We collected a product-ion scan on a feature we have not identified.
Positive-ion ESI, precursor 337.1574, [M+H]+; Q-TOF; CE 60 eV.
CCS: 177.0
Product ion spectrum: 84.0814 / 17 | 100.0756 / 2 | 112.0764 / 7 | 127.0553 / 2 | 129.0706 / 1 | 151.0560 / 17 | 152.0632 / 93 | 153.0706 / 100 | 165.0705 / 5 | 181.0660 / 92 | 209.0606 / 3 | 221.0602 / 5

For [M+H]+ the neutral molecule weighs 337.1574 - 1.0073 = 336.1501.
Taking C20H20N2O3 from the 52 candidates at 10 ppm (+8.1 ppm error, RDBE 12).
The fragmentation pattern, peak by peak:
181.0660 C13H9O+, loss of C7H12N2O2
153.0706 C12H9+, loss of C8H12N2O3
152.0632 C12H8+, loss of C8H13N2O3
151.0560 C12H7+, loss of C8H14N2O3
84.0814 C5H10N+, loss of C15H11NO3; tetrahydropyridinium (piperidine type)
Correct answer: NC(=O)C1CCCN(C(=O)Cc2cc3c(ccc4ccccc43)o2)C1 with formula C20H20N2O3
